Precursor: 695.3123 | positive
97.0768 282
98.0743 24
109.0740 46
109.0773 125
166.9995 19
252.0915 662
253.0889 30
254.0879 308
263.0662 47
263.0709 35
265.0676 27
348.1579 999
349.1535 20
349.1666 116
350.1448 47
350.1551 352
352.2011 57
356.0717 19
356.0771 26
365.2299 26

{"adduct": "[2M+H]+", "formula": "C17H22ClN5O", "precursor_ion": "C34H45Cl2N10O2+", "groups": "amide; pyridine; piperidine; pyrazole; aryl chloride", "name": "3-chloro-N-[(1-ethyl-1H-pyrazol-4-yl)methyl]-5-(piperidine-1-carbonyl)pyridin-2-amine", "smiles": "CCn1cc(CNc2ncc(C(=O)N3CCCCC3)cc2Cl)cn1", "instrument": "Bruker timsTOF Pro 2", "collision_energy": "stepped 20/40/60 eV", "ccs": "253.4"}
